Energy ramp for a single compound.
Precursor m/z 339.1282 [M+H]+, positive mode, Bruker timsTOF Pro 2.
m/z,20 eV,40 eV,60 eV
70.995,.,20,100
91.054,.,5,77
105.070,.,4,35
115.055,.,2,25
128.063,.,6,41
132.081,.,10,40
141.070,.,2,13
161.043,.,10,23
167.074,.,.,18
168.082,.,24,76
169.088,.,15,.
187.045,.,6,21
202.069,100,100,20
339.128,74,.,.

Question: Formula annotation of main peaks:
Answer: 202.069 C12H12NS+, 187.045 C11H9NS+, 105.070 C8H9+, 91.054 C7H7+
Question: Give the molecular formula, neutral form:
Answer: C18H18N4OS
Question: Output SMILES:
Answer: Cc1cnc(C(=O)NCc2csc(CCc3ccccc3)n2)cn1
